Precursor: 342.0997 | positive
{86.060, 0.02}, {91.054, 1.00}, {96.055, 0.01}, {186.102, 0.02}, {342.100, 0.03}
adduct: [M+H]+
neutral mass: 341.0931
formula: C18H16ClN3O2
groups: amide, benzene ring, pyrazole, aryl chloride
smiles: C(=O)(COc1ccccc1Cl)Nc1cnn(Cc2ccccc2)c1
name: N-(1-benzyl-1H-pyrazol-4-yl)-2-(2-chlorophenoxy)acetamide
instrument: Orbitrap ID-X
collision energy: 30% (normalized)
